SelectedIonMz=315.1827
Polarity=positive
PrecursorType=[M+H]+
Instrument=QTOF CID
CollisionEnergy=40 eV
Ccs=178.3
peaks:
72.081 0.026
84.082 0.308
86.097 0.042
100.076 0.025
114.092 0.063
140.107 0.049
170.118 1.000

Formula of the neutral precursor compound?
C17H22N4O2
Which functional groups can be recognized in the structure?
tertiary amine; benzene ring; morpholine
Report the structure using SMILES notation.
CC1CN(Cc2ncnn2-c2ccccc2)CC2(CCOC2)O1
